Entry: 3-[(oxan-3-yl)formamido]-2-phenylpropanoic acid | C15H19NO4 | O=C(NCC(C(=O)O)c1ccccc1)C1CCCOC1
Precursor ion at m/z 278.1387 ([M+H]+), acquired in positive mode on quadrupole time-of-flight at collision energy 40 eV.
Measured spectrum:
m/z | Relative | assignment
148.076 | 0.230 | C9H10NO+
131.050 | 0.075 | C9H7O+
120.081 | 0.858 | C8H10N+
113.060 | 0.208 | C6H9O2+
107.049 | 0.042 | C7H7O+
103.055 | 1.000 | C8H7+
91.054 | 0.046 | C7H7+
85.066 | 0.485 | C5H9O+
79.056 | 0.031 | C6H7+
77.040 | 0.092 | C6H5+
67.055 | 0.180 | C5H7+
